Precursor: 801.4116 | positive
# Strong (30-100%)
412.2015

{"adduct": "[2M+Na]+", "formula": "C21H28FN3O3", "instrument": "Bruker timsTOF Pro 2", "collision_energy": "40 eV", "ccs": "273.4"}
